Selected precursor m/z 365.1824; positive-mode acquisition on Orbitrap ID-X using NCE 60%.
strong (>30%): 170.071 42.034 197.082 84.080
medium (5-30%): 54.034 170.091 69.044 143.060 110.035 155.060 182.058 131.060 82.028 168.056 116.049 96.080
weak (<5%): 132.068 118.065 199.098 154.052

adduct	[M+H]+
candidate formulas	C14H25FN4O6 (-1.9 ppm), C18H20N8O (-2.4 ppm), C16H28O9 (+4.9 ppm); 32 CHNOPSFCl formulas within 5 ppm
formula	C18H20N8O
fragments	199.098 C11H11N4+, 197.082 C11H9N4+, 182.058 C10H6N4+, 168.056 C10H6N3+, 110.035 C4H4N3O+
smiles	Cc1c(C(=O)Nc2[nH]nc3c2c(-c2ccccc2)nn3C)nnn1C(C)C
